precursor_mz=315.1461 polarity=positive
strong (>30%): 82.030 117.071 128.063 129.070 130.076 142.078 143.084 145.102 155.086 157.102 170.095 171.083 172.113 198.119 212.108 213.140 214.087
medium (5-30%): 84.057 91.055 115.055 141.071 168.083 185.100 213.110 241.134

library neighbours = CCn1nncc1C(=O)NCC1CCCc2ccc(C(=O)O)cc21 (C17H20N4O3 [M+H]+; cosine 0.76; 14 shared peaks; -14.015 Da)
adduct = [M+H]+
neutral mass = 314.1379
candidate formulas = C13H19FN4O4 (-0.7 ppm), C15H26Cl2F2 (+2.7 ppm), C16H18N4O3 (+3.0 ppm), C11H16F2N8O (-8.6 ppm); 41 CHNOPSFCl formulas within 10 ppm
formula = C16H18N4O3
fragments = 214.087 C13H12NO2+, 172.113 C12H14N+, 171.083 C12H11O+, 145.102 C11H13+, 82.030 C4H4NO+
smiles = Cn1nncc1C(=O)NCC1CCCc2ccc(C(=O)O)cc21
instrument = Bruker timsTOF Pro 2
collision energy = 40 eV
ccs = 172.6
